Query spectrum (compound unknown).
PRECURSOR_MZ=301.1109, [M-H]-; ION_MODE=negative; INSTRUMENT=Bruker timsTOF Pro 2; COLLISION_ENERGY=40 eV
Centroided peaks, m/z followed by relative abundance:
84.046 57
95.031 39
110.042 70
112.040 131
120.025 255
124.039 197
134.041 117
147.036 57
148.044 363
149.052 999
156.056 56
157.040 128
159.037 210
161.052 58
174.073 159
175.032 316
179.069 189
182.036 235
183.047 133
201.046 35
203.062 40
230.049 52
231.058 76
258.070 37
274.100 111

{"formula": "C15H15FN4O2", "smiles": "CN1CC(C(=O)Nc2cnn(-c3ccccc3F)c2)CC1=O"}
